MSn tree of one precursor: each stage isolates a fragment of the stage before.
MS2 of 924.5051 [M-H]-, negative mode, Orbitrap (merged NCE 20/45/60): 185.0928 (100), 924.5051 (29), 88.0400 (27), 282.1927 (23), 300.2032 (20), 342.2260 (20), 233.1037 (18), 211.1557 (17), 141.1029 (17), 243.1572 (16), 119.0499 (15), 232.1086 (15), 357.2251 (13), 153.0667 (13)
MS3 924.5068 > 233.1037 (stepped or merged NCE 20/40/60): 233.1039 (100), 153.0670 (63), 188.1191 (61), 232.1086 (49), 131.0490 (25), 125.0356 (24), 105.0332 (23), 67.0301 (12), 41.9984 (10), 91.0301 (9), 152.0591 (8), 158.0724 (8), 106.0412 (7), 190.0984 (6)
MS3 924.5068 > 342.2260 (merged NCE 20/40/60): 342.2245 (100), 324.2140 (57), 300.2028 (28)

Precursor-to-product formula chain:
C43H66N13O10- -(C29H38N6O7)-> C14H28N7O3-
Formula: C43H67N13O10
Class: Polypeptides
Smiles: CCC(C)C(NC(=O)C(Cc1ccc(O)cc1)NC(=O)C(NC(=O)C(CCCN=C(N)N)NC(=O)CNC)C(C)C)C(=O)NC(Cc1cnc[nH]1)C(=O)N1CCCC1C(=O)NC(C)C(=O)O
